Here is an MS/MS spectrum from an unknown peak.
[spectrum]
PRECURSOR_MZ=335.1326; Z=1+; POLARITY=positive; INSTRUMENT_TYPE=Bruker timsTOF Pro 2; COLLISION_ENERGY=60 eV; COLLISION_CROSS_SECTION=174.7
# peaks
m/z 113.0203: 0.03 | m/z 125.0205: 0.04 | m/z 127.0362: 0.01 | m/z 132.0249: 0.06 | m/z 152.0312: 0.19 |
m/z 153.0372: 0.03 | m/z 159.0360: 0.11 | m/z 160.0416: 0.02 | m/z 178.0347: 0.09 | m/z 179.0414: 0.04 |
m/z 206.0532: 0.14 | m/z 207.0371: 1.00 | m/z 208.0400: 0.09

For [M+H]+ the neutral molecule weighs 335.1326 - 1.0073 = 334.1253.
formula_candidates=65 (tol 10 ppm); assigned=C16H16F2N4O2; error=+3.6 ppm; rdbe=10
Identify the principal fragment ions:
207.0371 C10H5F2N2O+, loss of C6H12N2O
206.0532 C10H6F2N3+, loss of C6H11NO2
178.0347 C9H4F2N2+, loss of C7H13N2O2
Give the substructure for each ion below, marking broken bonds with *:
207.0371 *C(=O)c1ccn(-c2cc(F)cc(F)c2)n1
178.0347 *c1ccn(-c2cc(F)cc(F)c2)n1
Output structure CC1C(=O)NCCCN1C(=O)c1ccn(-c2cc(F)cc(F)c2)n1, formula C16H16F2N4O2.
WARNING: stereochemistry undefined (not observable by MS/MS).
